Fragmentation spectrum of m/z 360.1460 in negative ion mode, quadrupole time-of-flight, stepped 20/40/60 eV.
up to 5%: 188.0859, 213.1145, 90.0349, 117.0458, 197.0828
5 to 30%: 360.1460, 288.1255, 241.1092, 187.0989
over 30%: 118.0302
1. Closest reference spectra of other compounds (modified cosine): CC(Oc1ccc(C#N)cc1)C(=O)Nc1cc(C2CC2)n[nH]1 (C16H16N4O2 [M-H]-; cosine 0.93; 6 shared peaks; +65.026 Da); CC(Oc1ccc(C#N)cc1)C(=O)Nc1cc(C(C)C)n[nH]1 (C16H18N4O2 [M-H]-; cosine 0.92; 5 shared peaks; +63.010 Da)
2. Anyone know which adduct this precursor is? [M-H]-
3. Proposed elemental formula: C20H19N5O2
4. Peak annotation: 288.1255 C17H14N5-, 241.1092 C13H13N4O-, 187.0989 C10H11N4-, 118.0302 C7H4NO-
5. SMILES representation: CCc1n[nH]c(-c2ccccc2NC(=O)C(C)Oc2ccc(C#N)cc2)n1
